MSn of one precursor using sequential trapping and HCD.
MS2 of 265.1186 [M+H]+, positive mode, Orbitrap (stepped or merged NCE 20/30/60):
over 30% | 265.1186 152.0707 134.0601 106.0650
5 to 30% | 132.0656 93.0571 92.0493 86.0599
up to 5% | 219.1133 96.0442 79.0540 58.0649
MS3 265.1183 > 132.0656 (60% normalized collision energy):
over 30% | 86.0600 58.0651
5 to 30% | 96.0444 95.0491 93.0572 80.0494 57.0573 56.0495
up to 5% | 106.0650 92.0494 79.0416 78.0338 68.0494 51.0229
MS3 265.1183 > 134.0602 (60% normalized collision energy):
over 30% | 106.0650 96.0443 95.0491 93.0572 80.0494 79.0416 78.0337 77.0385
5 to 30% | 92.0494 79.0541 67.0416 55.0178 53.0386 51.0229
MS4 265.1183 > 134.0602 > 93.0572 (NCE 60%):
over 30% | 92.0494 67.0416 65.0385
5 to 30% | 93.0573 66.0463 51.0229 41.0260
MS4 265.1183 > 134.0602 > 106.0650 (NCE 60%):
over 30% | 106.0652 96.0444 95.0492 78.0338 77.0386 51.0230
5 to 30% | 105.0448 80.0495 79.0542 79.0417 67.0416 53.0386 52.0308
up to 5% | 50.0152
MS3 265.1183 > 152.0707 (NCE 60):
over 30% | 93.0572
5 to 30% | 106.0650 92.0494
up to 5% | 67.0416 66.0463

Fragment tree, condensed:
C13H17N2O4+ -(C8H7NO)-> C5H10NO3+
C13H17N2O4+ -(C5H9NO3)-> C8H8NO+ -(C2HO)-> C6H7N+
C13H17N2O4+ -(C5H9NO3)-> C8H8NO+ -(CO)-> C7H8N+
C13H17N2O4+ -(C5H7NO2)-> C8H10NO2+
{"formula": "C13H16N2O4", "smiles": "O=C(O)C1COCCN1C(=O)CCc1cccnc1"}
